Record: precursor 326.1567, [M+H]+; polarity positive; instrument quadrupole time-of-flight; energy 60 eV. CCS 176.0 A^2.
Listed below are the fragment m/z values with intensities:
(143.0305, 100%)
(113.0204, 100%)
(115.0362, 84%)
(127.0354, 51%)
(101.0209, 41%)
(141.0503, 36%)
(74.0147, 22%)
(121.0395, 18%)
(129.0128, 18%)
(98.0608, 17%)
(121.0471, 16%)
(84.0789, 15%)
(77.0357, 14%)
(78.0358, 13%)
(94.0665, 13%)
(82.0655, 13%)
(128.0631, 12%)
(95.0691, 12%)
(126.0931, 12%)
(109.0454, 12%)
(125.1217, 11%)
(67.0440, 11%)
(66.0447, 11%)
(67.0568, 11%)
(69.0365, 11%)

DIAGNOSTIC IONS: 84.0789 = tetrahydropyridinium (piperidine type)
FORMULA: C17H21F2NO3
SMILES: O=C(CCC1CCO1)N1CCC(Oc2ccc(F)cc2F)CC1
